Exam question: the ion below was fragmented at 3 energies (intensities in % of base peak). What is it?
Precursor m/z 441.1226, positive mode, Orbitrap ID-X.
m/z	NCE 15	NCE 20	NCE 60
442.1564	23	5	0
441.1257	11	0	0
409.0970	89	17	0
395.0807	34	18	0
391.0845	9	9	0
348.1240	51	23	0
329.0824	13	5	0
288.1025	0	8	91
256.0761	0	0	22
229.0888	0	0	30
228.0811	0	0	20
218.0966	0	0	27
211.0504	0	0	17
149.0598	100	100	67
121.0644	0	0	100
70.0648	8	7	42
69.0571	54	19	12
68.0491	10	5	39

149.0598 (C9H9O2+) is most intense at low collision energy but is overtaken by 121.0644 (C8H9O+) at high collision energy.
1. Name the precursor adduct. [M+H]+
2. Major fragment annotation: 409.0970 C22H18ClN2O4+; 395.0807 C21H16ClN2O4+; 348.1240 C21H18NO4+; 329.0824 C21H13O4+; 288.1025 C19H14NO2+; 256.0761 C18H10NO+; 229.0888 C17H11N+; 228.0811 C17H10N+
3. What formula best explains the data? C23H21ClN2O5
4. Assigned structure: COC(=O)c1ccc(C2c3[nH]c4ccccc4c3CC(C(=O)OC)N2C(=O)CCl)cc1
5. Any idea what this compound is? RSL3
